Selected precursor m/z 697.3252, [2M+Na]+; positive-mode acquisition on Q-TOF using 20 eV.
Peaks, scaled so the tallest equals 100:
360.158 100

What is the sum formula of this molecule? C21H23NO3
Q: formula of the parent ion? C42H46N2NaO6+
Interpreted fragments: 360.158 C21H23NNaO3+
